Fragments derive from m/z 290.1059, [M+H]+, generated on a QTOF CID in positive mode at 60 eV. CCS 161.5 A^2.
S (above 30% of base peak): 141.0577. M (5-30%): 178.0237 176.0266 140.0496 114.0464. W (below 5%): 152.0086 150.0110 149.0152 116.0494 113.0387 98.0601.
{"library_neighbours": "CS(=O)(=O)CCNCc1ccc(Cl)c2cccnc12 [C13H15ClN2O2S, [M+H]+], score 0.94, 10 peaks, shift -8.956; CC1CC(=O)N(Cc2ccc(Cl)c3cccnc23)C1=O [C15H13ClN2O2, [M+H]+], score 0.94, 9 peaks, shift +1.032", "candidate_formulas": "C7H18Cl2FN7 (+0.5 ppm), C15H16ClN3O (+1.5 ppm), C13H12FN5O2 (+3.9 ppm), C11H22Cl2FNO2 (-8.8 ppm); 36 CHNOPSFCl formulas within 10 ppm", "formula": "C15H16ClN3O", "precursor_ion": "C15H17ClN3O+", "fragments": "176.0266 C10H7ClN+, 141.0577 C10H7N+, 140.0496 C10H6N+", "rdbe": "9", "smiles": "CN1CC(NCc2ccc(Cl)c3cccnc23)CC1=O"}
